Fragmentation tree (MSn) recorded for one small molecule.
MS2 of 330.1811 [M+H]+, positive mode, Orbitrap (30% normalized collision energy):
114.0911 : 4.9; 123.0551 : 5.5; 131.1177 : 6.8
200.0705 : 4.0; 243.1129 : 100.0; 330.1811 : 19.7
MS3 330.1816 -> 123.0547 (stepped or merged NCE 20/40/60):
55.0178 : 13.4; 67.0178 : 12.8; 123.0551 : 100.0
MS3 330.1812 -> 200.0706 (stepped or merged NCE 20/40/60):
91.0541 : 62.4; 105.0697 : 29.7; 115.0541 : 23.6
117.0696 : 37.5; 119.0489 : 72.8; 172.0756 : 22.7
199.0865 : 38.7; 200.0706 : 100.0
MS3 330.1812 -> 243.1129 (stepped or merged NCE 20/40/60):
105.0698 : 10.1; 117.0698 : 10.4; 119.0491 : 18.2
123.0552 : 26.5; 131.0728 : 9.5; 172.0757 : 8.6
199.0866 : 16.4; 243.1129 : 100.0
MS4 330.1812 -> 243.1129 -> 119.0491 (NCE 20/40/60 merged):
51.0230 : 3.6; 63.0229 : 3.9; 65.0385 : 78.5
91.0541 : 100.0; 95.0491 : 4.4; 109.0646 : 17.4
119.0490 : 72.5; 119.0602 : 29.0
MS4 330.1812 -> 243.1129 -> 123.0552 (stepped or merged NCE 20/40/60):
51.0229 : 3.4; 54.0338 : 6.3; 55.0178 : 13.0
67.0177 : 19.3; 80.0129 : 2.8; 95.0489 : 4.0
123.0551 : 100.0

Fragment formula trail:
C18H24N3O3+ -(C12H17NO2)-> C6H7N2O+
C18H24N3O3+ -(C6H14N2O)-> C12H10NO2+
C18H24N3O3+ -(C4H9NO)-> C14H15N2O2+ -(C8H8O)-> C6H7N2O+
{"formula": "C18H23N3O3", "smiles": "Cc1ccc(-c2cc(CC(=O)NCCN3CCOCC3)no2)cc1"}
